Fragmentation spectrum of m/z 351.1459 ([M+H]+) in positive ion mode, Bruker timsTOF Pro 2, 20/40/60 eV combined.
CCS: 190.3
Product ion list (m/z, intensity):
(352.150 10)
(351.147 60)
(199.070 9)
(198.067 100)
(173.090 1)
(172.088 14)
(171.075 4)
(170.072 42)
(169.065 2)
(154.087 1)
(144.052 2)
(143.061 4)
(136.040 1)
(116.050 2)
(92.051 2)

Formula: C19H18N4O3
Fragments: 198.067 C11H8N3O+; 172.088 C10H10N3+; 170.072 C10H8N3+
Smiles: O=C(Nc1cccc(OCCO)c1)c1ccc(Nc2ncccn2)cc1
Name: N-[3-(2-hydroxyethoxy)phenyl]-4-[(pyrimidin-2-yl)amino]benzamide
